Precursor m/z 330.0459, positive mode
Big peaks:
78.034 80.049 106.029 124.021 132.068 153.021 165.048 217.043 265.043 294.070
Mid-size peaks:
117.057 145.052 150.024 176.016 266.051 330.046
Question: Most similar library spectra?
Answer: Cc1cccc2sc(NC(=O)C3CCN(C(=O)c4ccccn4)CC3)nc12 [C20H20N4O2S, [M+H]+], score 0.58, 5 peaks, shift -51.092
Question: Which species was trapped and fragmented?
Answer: [M+H]+
Question: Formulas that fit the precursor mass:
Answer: C16H12ClN3OS (-1.0 ppm), C14H8FN5O2S (+1.1 ppm), C10H11ClF3N3O4 (-1.2 ppm), C18H13Cl2NO (+3.7 ppm); 43 CHNOPSFCl formulas within 5 ppm
Question: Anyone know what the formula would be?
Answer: C16H12ClN3OS
Question: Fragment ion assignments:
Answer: 294.070 C16H12N3OS+, 106.029 C6H4NO+, 78.034 C5H4N+
Question: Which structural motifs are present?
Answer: ketone; aniline nitrogen; benzene ring; pyridine; thiazole; aryl chloride
Question: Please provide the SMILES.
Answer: c1cc(Nc2nc(C)c(C(=O)c3ccncc3)s2)ccc1Cl
Question: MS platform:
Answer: Orbitrap ID-X
Question: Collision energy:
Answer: NCE 60%
